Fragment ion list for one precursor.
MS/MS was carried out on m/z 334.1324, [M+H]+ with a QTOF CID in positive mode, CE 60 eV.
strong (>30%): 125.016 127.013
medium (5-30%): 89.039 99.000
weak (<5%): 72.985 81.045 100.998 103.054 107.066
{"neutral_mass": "333.1244", "precursor_ion": "C17H21ClN3O2+", "fragments": "125.016 C7H6Cl+, 103.054 C8H7+, 89.039 C7H5+, 81.045 C4H5N2+", "diagnostic_ions": "125.016 = chlorobenzyl", "formula": "C17H20ClN3O2", "smiles": "CN(Cc1ccccc1Cl)C(=O)C1CCCOC1c1cn[nH]c1"}
